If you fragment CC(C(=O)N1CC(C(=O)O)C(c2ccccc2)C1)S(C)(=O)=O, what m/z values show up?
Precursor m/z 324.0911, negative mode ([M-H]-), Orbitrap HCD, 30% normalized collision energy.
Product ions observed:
strong (>30%): 107.0169 190.0870
medium (5-30%): 78.9855
weak (<5%): 41.9981 117.0707 324.0912
